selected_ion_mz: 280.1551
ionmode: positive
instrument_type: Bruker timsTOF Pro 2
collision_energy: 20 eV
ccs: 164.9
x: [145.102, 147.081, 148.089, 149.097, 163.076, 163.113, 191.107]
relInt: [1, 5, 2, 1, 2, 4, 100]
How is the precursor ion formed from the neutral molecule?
[M+H]+
Formulas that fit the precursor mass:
C12H22FNO5 (-1.4 ppm), C15H21NO4 (+2.7 ppm), C8H18FN7O3 (+8.3 ppm); 14 CHNOPSFCl formulas within 10 ppm
Formula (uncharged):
C15H21NO4
Peak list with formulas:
191.107 C12H15O2+; 163.113 C11H15O+; 147.081 C10H11O+
Ring/double-bond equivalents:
6
Connectivity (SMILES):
CCOc1cc2c(cc1CN(C)CC(=O)O)OC(C)C2
